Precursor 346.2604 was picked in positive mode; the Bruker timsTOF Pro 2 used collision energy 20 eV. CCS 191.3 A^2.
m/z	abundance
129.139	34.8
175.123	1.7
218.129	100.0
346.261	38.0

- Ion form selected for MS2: [M+H]+
- Neutral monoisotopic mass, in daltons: 345.2529
- Elemental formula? C19H31N5O
- Major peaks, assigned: 218.129 C12H16N3O+, 129.139 C7H17N2+
- Name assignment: 3-[(dimethylamino)methyl]-N-{1-[(pyridin-4-yl)methyl]piperidin-4-yl}pyrrolidine-1-carboxamide
- SMILES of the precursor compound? CN(C)CC1CCN(C(=O)NC2CCN(Cc3ccncc3)CC2)C1
